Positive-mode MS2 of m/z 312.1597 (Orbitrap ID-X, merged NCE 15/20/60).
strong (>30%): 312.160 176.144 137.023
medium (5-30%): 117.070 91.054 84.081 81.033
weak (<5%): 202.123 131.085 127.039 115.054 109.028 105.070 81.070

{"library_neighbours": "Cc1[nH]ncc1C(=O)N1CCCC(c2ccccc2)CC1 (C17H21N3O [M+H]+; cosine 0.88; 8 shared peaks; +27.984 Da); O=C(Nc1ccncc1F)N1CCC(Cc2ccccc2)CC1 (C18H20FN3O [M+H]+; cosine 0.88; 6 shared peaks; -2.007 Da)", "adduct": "[M+H]+", "candidate_formulas": "C19H21NO3 (+0.9 ppm), C12H27ClN3O2P (-1.7 ppm), C11H25N3O5S (+3.0 ppm), C13H22N5O2P (+4.2 ppm); 14 CHNOPSFCl formulas within 5 ppm", "formula": "C19H21NO3", "smiles": "O=C(c1ccc(O)cc1O)N1CCCCC1Cc1ccccc1"}
